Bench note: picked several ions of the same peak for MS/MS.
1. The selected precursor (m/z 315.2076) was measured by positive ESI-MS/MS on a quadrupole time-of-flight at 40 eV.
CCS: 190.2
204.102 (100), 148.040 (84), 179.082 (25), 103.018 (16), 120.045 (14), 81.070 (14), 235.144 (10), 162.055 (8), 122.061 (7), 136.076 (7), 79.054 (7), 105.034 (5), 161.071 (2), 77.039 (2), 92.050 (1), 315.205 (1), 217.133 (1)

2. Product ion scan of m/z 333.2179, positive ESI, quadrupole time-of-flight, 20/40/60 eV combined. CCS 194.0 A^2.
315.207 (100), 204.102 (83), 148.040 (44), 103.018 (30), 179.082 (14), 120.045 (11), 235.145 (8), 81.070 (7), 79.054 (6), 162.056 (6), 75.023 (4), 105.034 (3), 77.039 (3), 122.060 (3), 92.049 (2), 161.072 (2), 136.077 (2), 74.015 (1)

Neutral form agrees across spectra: 332.2109 from 315.2076 as [M+H-H2O]+, 332.2106 from 333.2179 as [M+H]+.
Give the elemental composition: C19H28N2O3. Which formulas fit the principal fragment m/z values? from the [M+H-H2O]+ precursor, 204.102 C12H14NO2+, 179.082 C9H11N2O2+, 148.040 C8H6NO2+, 120.045 C7H6NO+, 103.018 C7H3O+. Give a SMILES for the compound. CN(CC1(O)CCCC1)C(=O)c1ccc(C(=O)NC(C)(C)C)cc1.
